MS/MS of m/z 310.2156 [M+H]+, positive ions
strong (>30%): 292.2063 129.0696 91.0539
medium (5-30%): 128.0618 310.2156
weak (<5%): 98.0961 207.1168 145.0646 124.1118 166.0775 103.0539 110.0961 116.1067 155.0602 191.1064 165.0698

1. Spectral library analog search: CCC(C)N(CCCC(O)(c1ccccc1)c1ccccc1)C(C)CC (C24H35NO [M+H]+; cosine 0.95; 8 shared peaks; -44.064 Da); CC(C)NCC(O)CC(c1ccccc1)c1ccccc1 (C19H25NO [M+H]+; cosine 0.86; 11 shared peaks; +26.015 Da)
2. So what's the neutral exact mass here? 309.2093
3. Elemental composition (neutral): C21H27NO
4. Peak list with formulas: 292.2063 C21H26N+, 129.0696 C10H9+, 128.0618 C10H8+, 98.0961 C6H12N+, 91.0539 C7H7+
5. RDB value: 9
6. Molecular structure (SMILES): OC(CCCN1CCCCC1)(c1ccccc1)c1ccccc1
7. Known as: Diphenidol
8. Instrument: Orbitrap ID-X
9. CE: merged NCE 20/30/60
